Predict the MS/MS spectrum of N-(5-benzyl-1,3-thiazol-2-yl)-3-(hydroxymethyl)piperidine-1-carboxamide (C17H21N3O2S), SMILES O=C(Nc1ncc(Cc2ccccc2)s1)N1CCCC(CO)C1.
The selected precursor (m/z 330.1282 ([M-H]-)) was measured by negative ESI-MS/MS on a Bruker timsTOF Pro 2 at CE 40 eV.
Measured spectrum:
BEGIN PEAKS
182.0934|100
330.1281|19 <C17H20N3O2S->
188.0419|12 <C10H8N2S->
97.9945|8 <C3H2N2S->
189.0495|8 <C10H9N2S->
155.0620|7
112.0765|4 <C6H10NO->
END PEAKS
CCS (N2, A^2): 186.1
